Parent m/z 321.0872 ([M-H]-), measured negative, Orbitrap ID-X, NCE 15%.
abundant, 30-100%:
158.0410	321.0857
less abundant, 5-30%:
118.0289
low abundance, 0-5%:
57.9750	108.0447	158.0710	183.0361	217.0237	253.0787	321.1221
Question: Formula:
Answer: C16H16F2N2OS
Question: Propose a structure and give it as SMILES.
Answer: FC(F)Oc1ccccc1NC(=S)NCCc1ccccc1
